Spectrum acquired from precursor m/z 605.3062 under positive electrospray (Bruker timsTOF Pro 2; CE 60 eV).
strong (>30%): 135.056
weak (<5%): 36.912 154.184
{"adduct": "[2M+H]+", "neutral_mass": "302.1491", "formula": "C14H18N6O2", "fragments": "135.056 C7H7N2O+", "groups": "amide; pyridine; piperidine", "smiles": "CNc1ccc(C(=O)N2CCCCC2c2nc(=O)[nH][nH]2)cn1"}
